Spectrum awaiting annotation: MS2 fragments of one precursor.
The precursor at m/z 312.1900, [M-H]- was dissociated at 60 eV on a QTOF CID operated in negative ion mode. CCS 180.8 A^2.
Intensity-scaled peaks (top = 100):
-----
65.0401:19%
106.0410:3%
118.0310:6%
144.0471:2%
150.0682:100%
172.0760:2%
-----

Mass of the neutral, [M-H]- basis: 312.1900 + 1.0073 = 313.1973 Da
For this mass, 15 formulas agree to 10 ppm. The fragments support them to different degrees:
C11H23N9O2 -0.6 ppm, 97%
C16H25F2N3O +2.3 ppm, 97%
C14H30F2NO2P -3.0 ppm, 83%
C15H27N3O4 -9.2 ppm, 93%
The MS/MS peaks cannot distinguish C16H25F2N3O from C11H23N9O2. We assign C16H25F2N3O (+2.3 ppm error, RDBE 5).
Interpretation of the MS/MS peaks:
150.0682 C7H8N3O-, loss of C9H16F2
65.0401 C5H5-, loss of C11H19F2N3O
Conclusion: 2-(3,3-difluorocyclobutyl)-N-[1-(2-methylpropyl)-5-(propan-2-yl)-1H-pyrazol-4-yl]acetamide, C16H25F2N3O, CC(C)Cn1ncc(NC(=O)CC2CC(F)(F)C2)c1C(C)C.
